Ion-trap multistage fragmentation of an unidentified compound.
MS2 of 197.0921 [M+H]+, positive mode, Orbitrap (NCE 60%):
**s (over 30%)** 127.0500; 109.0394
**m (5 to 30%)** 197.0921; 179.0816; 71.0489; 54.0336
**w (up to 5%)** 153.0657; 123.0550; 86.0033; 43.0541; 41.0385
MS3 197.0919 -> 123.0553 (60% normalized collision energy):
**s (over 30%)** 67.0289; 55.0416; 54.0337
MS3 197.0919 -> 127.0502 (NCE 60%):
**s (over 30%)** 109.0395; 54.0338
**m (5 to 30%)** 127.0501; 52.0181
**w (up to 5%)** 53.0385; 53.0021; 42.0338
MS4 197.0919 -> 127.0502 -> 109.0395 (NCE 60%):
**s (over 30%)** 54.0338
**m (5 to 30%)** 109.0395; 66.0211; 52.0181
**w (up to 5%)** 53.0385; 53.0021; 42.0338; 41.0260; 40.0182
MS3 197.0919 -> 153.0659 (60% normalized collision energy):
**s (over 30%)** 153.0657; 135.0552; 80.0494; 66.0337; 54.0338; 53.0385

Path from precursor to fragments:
C9H13N2O3+ -(C3H6O2)-> C6H7N2O+
C9H13N2O3+ -(C4H6O)-> C5H7N2O2+ -(H2O)-> C5H5N2O+
C9H13N2O3+ -(C2H4O)-> C7H9N2O2+
- From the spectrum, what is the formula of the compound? C9H12N2O3
- Translate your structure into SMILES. Cn1nc(C(=O)O)cc1C1CCCO1
